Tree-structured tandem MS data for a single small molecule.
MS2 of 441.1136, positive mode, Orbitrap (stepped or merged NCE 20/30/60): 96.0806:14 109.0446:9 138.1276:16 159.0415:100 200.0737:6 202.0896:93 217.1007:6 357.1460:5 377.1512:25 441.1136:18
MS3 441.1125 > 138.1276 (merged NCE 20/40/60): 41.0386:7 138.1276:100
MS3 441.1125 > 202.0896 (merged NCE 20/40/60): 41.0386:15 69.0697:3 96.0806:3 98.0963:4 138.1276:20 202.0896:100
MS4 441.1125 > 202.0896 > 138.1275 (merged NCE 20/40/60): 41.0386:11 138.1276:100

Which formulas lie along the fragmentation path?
C17H24F3N2O4S2+ -(C8H8F3NO2S)-> C9H16NO2S+
{"adduct": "[M+H]+", "formula": "C17H23F3N2O4S2", "smiles": "C(NS(=O)(=O)Cc1ccc(C(F)(F)F)cc1)C1CCN(S(=O)(=O)C2CC2)CC1"}
